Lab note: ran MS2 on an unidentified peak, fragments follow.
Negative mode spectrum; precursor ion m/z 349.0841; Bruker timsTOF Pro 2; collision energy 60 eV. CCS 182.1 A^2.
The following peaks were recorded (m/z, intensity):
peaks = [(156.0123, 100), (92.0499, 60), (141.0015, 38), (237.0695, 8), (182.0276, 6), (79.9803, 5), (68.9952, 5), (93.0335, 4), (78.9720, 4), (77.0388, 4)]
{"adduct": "[M-H]-", "neutral_mass": "350.0912", "precursor_ion": "C14H16F3N2O3S-", "fragments": "156.0123 C6H6NO2S-; 141.0015 C6H5O2S-; 92.0499 C6H6N-", "formula": "C14H17F3N2O3S", "rdbe": "6", "groups": "amide; sulfonamide; benzene ring; piperidine; trifluoromethyl", "smiles": "CC(=O)N1CC(NS(=O)(=O)c2ccccc2)CCC1C(F)(F)F"}
